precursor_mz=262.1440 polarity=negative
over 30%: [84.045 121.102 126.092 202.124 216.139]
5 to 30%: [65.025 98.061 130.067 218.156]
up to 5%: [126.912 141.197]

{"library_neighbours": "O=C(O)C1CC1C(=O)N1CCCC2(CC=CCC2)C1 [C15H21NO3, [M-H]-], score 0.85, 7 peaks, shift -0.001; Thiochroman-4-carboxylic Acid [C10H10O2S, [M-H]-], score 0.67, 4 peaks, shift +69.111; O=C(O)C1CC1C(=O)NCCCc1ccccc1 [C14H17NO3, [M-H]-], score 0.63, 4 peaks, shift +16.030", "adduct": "[M-H]-", "neutral_mass": "263.1521", "formula": "C15H21NO3", "fragments": "202.124 C13H16NO-; 126.092 C7H12NO-; 84.045 C4H6NO-", "groups": "carboxylic acid; amide; piperidine", "smiles": "C12(CC=CCC1)CCCN(C(=O)C1(C(=O)O)CC1)C2", "instrument": "Bruker timsTOF Pro 2", "collision_energy": "40 eV", "ccs": "175.4"}
